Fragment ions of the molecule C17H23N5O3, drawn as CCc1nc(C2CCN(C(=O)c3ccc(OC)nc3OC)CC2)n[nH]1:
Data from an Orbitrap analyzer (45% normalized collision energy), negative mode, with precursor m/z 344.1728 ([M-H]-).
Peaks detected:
major (above 30% of base peak) at m/z 344.172 [C17H22N5O3-] 41.998 [CNO-] 150.103 [C8H12N3-].
moderate (5-30%) at m/z 123.032 167.045 [C7H7N2O3-] 124.040 [C6H6NO2-] 137.011 109.016 191.045 [C9H7N2O3-] 162.103 [C9H12N3-] 165.030 [C7H5N2O3-] 122.024 [C6H4NO2-].
